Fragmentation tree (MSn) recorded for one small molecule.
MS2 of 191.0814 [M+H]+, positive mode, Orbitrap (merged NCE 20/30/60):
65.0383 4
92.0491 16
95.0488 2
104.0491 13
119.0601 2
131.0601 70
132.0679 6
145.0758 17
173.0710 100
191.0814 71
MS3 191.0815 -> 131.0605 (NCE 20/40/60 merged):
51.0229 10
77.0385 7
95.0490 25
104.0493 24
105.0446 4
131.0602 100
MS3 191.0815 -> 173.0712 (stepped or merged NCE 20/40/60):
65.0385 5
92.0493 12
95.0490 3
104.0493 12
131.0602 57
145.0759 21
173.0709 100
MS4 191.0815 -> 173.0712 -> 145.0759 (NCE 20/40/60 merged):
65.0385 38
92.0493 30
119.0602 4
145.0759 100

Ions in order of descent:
C10H11N2O2+ -(C2H4O2)-> C8H7N2+
C10H11N2O2+ -(H2O)-> C10H9N2O+ -(CO)-> C9H9N2+
Question: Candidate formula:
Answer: C10H10N2O2
Question: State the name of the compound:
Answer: Procodazole
Question: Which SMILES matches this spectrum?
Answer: O=C(O)CCc1nc2ccccc2[nH]1
